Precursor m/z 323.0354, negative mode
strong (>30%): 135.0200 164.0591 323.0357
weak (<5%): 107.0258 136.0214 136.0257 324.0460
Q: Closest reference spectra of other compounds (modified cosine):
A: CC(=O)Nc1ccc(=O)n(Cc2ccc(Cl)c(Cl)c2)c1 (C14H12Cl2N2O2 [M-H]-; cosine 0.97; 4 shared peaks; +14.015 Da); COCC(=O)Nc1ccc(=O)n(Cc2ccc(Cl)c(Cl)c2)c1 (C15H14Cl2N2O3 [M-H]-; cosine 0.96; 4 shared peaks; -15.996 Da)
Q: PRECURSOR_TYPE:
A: [M-H]-
Q: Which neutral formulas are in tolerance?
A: C15H14Cl2N2O2 (-1.7 ppm), C7H13F4N4O2PS (-1.9 ppm), C10H16N2O6S2 (-7.1 ppm), C8H16ClF2N2O5P (-8.2 ppm); 107 CHNOPSFCl formulas within 10 ppm
Q: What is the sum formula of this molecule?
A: C15H14Cl2N2O2
Q: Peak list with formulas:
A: 164.0591 C8H8N2O2-; 135.0200 C6H3N2O2-; 107.0258 C5H3N2O-
Q: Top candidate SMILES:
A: CCC(=O)Nc1ccc(=O)n(Cc2ccc(Cl)c(Cl)c2)c1
Q: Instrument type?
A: Bruker timsTOF Pro 2
Q: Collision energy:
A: 20/40/60 eV combined
Q: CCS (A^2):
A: 177.7
